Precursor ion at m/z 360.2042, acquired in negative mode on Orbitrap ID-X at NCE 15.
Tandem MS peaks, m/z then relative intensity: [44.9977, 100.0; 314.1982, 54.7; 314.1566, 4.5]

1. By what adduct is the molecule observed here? [M+HCOO]-
2. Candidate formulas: C17H25N5O (+0.3 ppm), C14H26FN5O2 (-3.4 ppm), C12H25F4N5 (+4.4 ppm); 7 CHNOPSFCl formulas within 5 ppm
3. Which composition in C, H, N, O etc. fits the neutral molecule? C17H25N5O
4. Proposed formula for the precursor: C18H26N5O3-
5. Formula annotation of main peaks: 314.1982 C17H24N5O-
6. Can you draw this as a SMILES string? Cc1n[nH]c(C)c1CC(=O)NC1CCCc2cnn(C(C)C)c21
7. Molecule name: 2-(3,5-dimethyl-1H-pyrazol-4-yl)-N-[1-(propan-2-yl)-4,5,6,7-tetrahydro-1H-indazol-7-yl]acetamide
